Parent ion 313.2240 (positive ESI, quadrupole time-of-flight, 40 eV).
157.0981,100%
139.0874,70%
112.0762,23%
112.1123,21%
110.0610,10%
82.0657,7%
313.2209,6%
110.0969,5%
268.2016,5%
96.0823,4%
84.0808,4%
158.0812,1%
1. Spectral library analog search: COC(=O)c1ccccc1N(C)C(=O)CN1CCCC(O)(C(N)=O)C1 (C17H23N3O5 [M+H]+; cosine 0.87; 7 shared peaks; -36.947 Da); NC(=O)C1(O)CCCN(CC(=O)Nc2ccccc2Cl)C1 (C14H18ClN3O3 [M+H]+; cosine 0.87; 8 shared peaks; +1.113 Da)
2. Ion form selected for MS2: [M+H]+
3. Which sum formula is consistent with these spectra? C15H28N4O3
4. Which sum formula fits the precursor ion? C15H29N4O3+
5. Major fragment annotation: 157.0981 C7H13N2O2+; 139.0874 C7H11N2O+; 112.0762 C6H10NO+
6. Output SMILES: CCN1CCC(NC(=O)CN2CCCC(O)(C(N)=O)C2)CC1
